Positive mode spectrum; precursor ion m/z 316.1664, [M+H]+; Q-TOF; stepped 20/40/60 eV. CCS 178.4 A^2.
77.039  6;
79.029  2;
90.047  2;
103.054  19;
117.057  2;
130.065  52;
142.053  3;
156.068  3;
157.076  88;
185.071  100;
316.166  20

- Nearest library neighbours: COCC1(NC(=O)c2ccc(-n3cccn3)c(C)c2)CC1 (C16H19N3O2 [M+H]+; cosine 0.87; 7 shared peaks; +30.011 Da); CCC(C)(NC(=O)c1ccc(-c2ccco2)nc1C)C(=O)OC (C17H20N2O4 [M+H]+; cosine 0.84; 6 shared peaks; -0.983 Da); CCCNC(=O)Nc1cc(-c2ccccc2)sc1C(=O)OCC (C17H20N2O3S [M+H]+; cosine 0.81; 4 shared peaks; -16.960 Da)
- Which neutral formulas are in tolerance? C17H21N3O3 (+2.6 ppm), C14H25ClF3NO (+4.6 ppm), C13H25F3NO2P (+5.2 ppm), C12H27F2N3S2 (-7.4 ppm); 33 CHNOPSFCl formulas within 10 ppm
- Which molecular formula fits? C17H21N3O3
- Diagnostic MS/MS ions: 77.039 = phenyl
- What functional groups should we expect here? alcohol, methoxy, tertiary amine, benzene ring, pyrrolidine
- Structure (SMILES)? COC1CC(CO)N(Cc2ccc(Oc3cnccn3)cc2)C1
